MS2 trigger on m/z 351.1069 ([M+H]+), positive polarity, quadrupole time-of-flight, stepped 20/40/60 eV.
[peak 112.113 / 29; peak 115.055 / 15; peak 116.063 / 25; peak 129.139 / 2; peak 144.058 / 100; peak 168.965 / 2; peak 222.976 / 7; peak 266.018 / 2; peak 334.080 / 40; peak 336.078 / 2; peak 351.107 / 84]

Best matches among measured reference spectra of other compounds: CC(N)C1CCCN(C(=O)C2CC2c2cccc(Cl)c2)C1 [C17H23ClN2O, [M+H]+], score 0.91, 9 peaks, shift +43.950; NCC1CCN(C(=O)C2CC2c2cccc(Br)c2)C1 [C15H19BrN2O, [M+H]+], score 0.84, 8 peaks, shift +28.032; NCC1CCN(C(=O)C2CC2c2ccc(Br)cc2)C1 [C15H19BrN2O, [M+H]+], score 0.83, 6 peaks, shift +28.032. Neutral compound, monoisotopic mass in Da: 350.0994. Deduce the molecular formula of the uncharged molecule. C17H23BrN2O. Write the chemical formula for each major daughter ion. 334.080 C17H21BrNO+; 144.058 C10H8O+; 112.113 C7H14N+. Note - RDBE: 7. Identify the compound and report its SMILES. CC(N)C1CCCN(C(=O)C2CC2c2ccc(Br)cc2)C1.
